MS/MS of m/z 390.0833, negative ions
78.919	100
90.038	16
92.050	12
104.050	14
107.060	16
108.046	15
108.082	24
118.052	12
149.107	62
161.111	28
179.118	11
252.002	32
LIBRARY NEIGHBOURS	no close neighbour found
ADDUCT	[M-H]-
FORMULA	C18H22BrN3O2
DIAGNOSTIC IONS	78.919 = bromide
SMILES	CC(C)n1cc(C2OCCC2C(=O)NCc2ccc(Br)cc2)cn1
NAME	(2S,3S)-N-[(4-bromophenyl)methyl]-2-[1-(propan-2-yl)-1H-pyrazol-4-yl]oxolane-3-carboxamide
INSTRUMENT	Bruker timsTOF Pro 2
COLLISION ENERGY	40 eV
CCS	188.2
